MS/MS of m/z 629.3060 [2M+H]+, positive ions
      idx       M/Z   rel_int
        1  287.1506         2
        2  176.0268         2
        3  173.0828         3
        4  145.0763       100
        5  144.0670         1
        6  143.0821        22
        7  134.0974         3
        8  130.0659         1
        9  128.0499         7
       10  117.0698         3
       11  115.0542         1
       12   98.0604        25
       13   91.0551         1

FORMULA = C15H18N6O2
FRAGMENTS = 145.0763 C9H9N2+, 143.0821 C6H11N2O2+, 134.0974 C9H12N+, 128.0499 C9H6N+, 98.0604 C5H8NO+
GROUPS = amide, lactam, benzene ring
SMILES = CC(NC(=O)C1CCCC(=O)N1)c1ccc(-c2nn[nH]n2)cc1
INSTRUMENT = Bruker timsTOF Pro 2
COLLISION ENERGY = 60 eV
CCS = 236.1
